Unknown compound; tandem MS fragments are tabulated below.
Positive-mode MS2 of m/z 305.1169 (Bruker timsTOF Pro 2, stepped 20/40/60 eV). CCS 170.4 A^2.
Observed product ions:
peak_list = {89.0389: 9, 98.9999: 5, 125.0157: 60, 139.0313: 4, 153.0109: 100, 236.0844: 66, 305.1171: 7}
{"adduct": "[M+H]+", "formula": "C15H17ClN4O", "smiles": "n1(C2CCN(C(=O)c3cc(C)cc(Cl)c3)CC2)ccnn1"}
